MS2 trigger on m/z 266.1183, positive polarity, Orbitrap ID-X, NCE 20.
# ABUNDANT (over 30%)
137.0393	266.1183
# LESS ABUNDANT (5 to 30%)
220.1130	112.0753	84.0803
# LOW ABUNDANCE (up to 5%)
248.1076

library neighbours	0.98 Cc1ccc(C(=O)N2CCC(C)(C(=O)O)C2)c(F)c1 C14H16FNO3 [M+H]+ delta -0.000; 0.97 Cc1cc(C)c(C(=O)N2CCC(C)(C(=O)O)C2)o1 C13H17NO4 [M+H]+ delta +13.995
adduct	[M+H]+
neutral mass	265.1114
formula	C14H16FNO3
fragments	248.1076 C14H15FNO2+; 220.1130 C13H15FNO+; 137.0393 C8H6FO+; 112.0753 C6H10NO+; 84.0803 C5H10N+
groups	carboxylic acid, amide, benzene ring, pyrrolidine, aryl fluoride
smiles	Cc1ccc(C(=O)N2CCC(C)(C(=O)O)C2)cc1F
